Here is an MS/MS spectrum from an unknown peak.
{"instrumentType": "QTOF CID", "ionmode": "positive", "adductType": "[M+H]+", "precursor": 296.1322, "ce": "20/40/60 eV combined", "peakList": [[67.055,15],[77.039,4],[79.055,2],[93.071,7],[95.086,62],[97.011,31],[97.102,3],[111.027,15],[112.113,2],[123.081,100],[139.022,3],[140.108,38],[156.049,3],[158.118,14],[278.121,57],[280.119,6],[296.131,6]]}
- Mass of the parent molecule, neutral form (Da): 295.1242
- PRECURSOR_FORMULA: C15H22NO3S+
- Product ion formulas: 278.121 C15H20NO2S+, 158.118 C8H16NO2+, 140.108 C8H14NO+, 123.081 C8H11O+, 111.027 C6H7S+, 97.011 C5H5S+, 95.086 C7H11+, 67.055 C5H7+
- Any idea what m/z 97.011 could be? C5H5S+
- Observed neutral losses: H2O (water) to 278.121
- State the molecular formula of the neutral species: C15H21NO3S
- Index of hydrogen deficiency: 6
- Which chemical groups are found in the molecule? carboxylic acid, amide, thiophene
- Give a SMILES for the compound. O=C(CCc1ccsc1)NC1CCCCCC1C(=O)O
